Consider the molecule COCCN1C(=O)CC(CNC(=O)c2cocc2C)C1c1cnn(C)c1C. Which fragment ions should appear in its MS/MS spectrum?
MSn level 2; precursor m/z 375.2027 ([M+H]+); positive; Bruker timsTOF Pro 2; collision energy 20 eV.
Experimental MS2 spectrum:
124.0744; 3 | 142.0865; 9 | 154.0868; 100 | 218.1410; 2 | 238.1558; 7 | 250.1545; 14 | 279.1326; 9 | 375.2036; 3
Collision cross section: 280.1
